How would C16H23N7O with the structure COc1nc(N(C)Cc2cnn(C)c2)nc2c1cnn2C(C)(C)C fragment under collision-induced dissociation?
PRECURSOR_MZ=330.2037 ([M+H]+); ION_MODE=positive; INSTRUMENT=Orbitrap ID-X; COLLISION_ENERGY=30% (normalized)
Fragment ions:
tall (> 30 %) at m/z 95.060 [C5H7N2+],192.088 [C8H10N5O+].
medium (5–30 %) at m/z 248.151 [C12H18N5O+],274.142 [C12H16N7O+].
